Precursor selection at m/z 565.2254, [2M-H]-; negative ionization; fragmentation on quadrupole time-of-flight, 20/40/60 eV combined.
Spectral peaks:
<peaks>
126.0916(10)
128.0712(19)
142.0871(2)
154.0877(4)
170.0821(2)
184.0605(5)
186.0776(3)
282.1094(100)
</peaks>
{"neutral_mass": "283.1168", "precursor_ion": "C24H33N6O10-", "formula": "C12H17N3O5", "smiles": "Cc1noc(COCC(=O)N2CCCC(C(=O)O)C2)n1"}
